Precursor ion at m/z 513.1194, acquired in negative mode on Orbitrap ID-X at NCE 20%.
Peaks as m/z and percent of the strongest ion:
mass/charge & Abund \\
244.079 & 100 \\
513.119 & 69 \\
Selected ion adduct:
[M-H]-
Molecular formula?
C25H21F3N4O3S
To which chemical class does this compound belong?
Azoles / Oxadiazoles
Deduced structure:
O=C(NCC1(c2nc(-c3ccccc3)cs2)CCOCC1)c1cccc(-c2noc(C(F)(F)F)n2)c1
